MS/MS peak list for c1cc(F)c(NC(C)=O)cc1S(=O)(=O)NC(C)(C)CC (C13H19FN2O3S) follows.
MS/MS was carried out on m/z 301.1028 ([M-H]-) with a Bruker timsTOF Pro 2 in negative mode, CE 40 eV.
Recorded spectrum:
strong (>30%): 131.0378 [C8H5NO-] 132.0454 [C8H6NO-]
medium (5-30%): 211.0180 [C8H7N2O3S-] 281.0969 [C13H17N2O3S-] 196.0062 [C8H6NO3S-] 210.0095 [C8H6N2O3S-] 194.9996 [C8H5NO3S-] 109.0337 146.0484
weak (<5%): 63.9628 [O2S-] 150.0606 [C5H12NO2S-] 259.0924 [C11H16FN2O2S-] 147.0545 196.0119 152.0514 [C8H7FNO-]
